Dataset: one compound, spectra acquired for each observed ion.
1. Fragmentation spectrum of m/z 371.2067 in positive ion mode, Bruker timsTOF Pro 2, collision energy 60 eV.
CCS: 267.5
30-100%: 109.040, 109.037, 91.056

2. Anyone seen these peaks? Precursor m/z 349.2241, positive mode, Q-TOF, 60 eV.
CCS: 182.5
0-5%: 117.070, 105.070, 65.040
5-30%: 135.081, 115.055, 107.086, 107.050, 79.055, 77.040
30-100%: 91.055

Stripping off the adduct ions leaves 348.2175 from 371.2067 as [M+Na]+, 348.2168 from 349.2241 as [M+H]+.
FORMULA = C18H28N4O3
FRAGMENTS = from the [M+Na]+ precursor, 109.040 C5H5N2O+, 109.037 C3H6N2NaO+, 91.056 C7H7+
SMILES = CCOc1ccccc1CN1CCN(C(=O)CNC(=O)NC)C(C)C1
